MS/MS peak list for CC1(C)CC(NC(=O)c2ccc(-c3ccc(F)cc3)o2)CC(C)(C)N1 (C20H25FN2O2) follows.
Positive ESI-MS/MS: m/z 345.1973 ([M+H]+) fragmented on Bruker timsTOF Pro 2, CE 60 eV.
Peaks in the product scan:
large (over 30%): [133.0452, 189.0352]
medium (5 to 30%): [81.0706]
small (up to 5%): [79.0550]
